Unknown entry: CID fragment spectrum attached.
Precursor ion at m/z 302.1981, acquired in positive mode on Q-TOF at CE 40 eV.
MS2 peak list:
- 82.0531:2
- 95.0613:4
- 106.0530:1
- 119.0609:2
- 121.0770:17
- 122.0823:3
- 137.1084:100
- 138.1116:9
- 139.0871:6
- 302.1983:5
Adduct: [M+H]+
Formula: C16H23N5O
Groups: amide; imidazole; pyrazole
Smiles: n1c(C)c(C(C)C(=O)NC2CCc3nccn3C2)c(C)n1C
Name: N-{5H,6H,7H,8H-imidazo[1,2-a]pyridin-6-yl}-2-(1,3,5-trimethyl-1H-pyrazol-4-yl)propanamide
